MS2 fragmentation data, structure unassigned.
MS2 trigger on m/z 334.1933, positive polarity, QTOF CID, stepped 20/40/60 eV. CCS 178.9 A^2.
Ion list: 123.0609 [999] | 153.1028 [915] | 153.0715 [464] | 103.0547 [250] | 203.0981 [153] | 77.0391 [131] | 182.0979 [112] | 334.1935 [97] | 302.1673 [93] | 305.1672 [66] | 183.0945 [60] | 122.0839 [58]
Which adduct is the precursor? [M+H]+. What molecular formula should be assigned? C18H24FN3O2. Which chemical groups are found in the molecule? methoxy; secondary amine; benzene ring; pyrazole; aryl fluoride. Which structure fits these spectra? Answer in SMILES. COCc1cc(CNCC2CCOC2c2ccnn2C)ccc1F.
